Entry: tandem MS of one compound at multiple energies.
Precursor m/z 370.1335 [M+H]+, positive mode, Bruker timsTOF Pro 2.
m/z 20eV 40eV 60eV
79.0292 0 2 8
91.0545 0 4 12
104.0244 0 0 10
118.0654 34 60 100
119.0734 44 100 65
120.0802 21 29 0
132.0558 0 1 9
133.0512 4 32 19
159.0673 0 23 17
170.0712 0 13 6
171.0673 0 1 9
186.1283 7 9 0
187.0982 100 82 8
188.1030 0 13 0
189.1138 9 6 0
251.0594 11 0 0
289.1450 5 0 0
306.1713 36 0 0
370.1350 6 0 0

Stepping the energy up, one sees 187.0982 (C10H11N4+) lose its lead to 118.0654 (C8H8N+).
Peak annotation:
251.0594 C10H11N4O2S+; 187.0982 C10H11N4+; 170.0712 C10H8N3+; 159.0673 C8H7N4+; 133.0512 C6H5N4+; 119.0734 C8H9N+; 118.0654 C8H8N+; 91.0545 C7H7+
Anyone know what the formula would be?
C18H19N5O2S
What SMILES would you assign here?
N#Cc1nccnc1N1CCCC(S(=O)(=O)N2CCc3ccccc32)C1
